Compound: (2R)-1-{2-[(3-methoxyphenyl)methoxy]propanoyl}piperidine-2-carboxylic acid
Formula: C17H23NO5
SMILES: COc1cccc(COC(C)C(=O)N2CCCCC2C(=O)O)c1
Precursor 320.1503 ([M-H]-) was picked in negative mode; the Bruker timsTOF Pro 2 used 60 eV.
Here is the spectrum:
[92.027, 19] <C6H4O->
[105.035, 3] <C7H5O->
[106.043, 100] <C7H6O->
[107.051, 11] <C7H7O->
[107.056, 3]
[128.073, 13] <C6H10NO2->
